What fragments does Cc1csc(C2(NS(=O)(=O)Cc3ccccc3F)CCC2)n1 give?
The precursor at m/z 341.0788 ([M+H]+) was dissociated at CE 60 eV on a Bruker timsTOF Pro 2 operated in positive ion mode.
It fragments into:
[83.030,8], [109.045,40], [112.022,13], [136.022,6], [137.030,100], [150.038,6], [152.053,18]
